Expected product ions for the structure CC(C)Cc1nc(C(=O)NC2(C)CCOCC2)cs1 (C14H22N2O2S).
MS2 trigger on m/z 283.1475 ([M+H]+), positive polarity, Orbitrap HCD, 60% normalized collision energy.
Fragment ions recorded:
strong (>30%): 186.058
medium (5-30%): 56.979 81.070 99.026 140.053
weak (<5%): 69.070 79.054 82.065
